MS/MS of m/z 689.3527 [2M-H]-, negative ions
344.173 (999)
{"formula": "C17H23N5O3", "instrument": "Bruker timsTOF Pro 2", "collision_energy": "20 eV", "ccs": "271.7"}
